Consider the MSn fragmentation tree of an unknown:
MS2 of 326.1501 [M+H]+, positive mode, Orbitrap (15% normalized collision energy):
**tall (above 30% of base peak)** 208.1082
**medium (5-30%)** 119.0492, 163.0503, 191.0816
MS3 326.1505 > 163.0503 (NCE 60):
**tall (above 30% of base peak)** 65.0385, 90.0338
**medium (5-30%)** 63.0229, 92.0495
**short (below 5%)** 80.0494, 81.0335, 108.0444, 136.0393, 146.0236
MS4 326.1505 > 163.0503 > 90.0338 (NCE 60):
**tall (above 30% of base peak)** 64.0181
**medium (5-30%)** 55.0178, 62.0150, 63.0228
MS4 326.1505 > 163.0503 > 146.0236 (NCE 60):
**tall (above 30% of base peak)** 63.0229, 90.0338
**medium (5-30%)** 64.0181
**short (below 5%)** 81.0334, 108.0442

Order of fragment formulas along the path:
C18H20N3O3+ -(C10H13NO)-> C8H7N2O2+ -(C2H3NO2)-> C6H4N+
C18H20N3O3+ -(C10H13NO)-> C8H7N2O2+ -(H3N)-> C8H4NO2+
formula: C18H19N3O3
smiles: CN(C)C(=O)c1cccc(NC(=O)NC2COc3ccccc32)c1
